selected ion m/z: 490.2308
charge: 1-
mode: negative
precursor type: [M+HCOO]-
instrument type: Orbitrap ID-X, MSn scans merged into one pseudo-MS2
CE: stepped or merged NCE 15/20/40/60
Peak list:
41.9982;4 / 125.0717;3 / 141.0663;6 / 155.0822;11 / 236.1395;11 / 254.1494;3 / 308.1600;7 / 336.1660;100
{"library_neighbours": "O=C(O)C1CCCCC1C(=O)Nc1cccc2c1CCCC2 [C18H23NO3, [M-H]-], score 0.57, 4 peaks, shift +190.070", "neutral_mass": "445.2325", "candidate_formulas": "C22H31N5O5 (+0.2 ppm), C20H33F2N5O2S (+0.7 ppm), C19H38ClF2N3O2S (-3.4 ppm), C21H36ClN3O5 (-3.9 ppm), C22H34ClF2N3O2 (+4.1 ppm); 51 CHNOPSFCl formulas within 5 ppm", "formula": "C22H31N5O5", "diagnostic_ions": "41.9982 = cyanate", "groups": "amide, ketone, carbamate, benzene ring", "smiles": "CC(C)CC(NC(=O)OCc1ccccc1)C(=O)NC(C(=O)NCC(=O)C=[N+]=[N-])C(C)C", "name": "Z-Lvg-chn2"}
